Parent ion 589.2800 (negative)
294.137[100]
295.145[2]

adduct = [2M-H]-
neutral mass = 295.1433
formula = C16H17N5O
precursor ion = C32H33N10O2-
fragments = 294.137 C16H16N5O-
instrument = Bruker timsTOF Pro 2
collision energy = 20 eV
ccs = 236.9
